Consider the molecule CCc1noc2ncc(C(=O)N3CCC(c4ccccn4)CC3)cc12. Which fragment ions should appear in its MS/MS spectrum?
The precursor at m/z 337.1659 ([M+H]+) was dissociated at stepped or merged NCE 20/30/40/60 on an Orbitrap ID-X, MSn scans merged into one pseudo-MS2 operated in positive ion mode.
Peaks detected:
52.018 <4>
64.018 <15>
82.029 <6>
91.029 <3>
104.013 <4>
117.057 <7>
119.024 <19>
130.065 <5>
137.035 <9>
146.096 <22>
147.019 <100>
161.107 <8>
163.123 <47>
175.050 <49>
309.135 <33>
337.166 <52>
